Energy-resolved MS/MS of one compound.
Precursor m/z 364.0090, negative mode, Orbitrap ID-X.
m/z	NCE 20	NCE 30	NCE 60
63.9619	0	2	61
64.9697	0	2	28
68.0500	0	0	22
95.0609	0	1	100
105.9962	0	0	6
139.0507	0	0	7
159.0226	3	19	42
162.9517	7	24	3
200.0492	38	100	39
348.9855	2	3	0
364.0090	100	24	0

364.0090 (C13H13Cl2FN3O2S-) rules the low-energy spectrum, and 95.0609 (C5H7N2-) rules the high-energy one.
Precursor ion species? [M-H]-
Identify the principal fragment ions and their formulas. 200.0492 C7H10N3O2S-; 162.9517 C6H2Cl2F-; 159.0226 C5H7N2O2S-; 95.0609 C5H7N2-; 64.9697 HO2S-; 63.9619 O2S-
Predicted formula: C13H14Cl2FN3O2S
Can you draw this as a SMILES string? Cc1cnn(C)c1S(=O)(=O)NC(C)c1cc(F)c(Cl)cc1Cl
